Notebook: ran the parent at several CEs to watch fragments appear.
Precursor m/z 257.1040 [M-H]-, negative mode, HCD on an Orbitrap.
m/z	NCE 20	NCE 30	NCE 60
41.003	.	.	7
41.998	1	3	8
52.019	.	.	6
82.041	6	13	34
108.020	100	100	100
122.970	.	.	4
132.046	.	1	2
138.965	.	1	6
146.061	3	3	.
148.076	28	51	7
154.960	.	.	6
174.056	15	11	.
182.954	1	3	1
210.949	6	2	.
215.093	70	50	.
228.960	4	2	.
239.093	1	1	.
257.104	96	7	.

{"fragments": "215.093 C11H11N4O-, 174.056 C10H8NO2-, 148.076 C9H10NO-, 108.020 C4H2N3O-, 82.041 C3H4N3-", "formula": "C13H14N4O2", "smiles": "CC(=O)NC(C(=O)Nc1ccn[nH]1)c1ccccc1"}
